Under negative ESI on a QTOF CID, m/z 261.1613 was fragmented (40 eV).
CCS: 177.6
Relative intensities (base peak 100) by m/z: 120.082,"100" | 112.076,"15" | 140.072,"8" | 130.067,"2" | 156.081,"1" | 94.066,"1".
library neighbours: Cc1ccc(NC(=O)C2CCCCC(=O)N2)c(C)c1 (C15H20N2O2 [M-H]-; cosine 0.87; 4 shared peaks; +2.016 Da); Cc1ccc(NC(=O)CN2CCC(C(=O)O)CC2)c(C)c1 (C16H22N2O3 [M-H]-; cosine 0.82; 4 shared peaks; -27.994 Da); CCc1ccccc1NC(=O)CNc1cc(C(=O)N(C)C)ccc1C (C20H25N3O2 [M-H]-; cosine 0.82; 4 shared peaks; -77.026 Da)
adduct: [M-H]-
formula: C15H22N2O2
smiles: CCCNC(=O)CCC(=O)Nc1c(C)cccc1C
